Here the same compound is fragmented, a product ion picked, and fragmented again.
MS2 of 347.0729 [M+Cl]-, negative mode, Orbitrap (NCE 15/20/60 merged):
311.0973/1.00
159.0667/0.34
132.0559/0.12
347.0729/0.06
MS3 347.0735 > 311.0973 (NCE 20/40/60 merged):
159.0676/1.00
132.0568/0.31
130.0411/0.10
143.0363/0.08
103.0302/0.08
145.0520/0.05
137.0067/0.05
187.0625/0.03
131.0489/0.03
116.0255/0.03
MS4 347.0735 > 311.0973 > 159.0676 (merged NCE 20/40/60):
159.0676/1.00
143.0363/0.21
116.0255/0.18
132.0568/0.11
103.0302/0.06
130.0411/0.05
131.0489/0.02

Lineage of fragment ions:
C16H16ClN4OS- -(ClH)-> C16H15N4OS- -(C8H8OS)-> C8H7N4-
1. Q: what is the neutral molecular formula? C16H16N4OS
2. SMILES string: CSc1ccc(C(O)CNc2ncnc3ncccc23)cc1
